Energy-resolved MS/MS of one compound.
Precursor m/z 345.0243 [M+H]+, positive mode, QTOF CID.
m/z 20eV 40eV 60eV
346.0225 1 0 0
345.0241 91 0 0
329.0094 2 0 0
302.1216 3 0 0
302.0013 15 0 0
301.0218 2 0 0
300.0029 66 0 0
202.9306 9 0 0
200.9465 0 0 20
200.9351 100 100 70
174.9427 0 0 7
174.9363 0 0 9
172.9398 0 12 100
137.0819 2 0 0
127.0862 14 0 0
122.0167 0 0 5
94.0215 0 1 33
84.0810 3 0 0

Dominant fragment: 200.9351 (C7H3BrFO+) at low energy, 172.9398 (C6H3BrF+) at high energy.
Q: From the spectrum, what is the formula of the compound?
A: C13H14BrFN2O3
Q: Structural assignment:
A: O=C(c1ccc(F)cc1Br)N1CCCC(O)(C(N)=O)C1
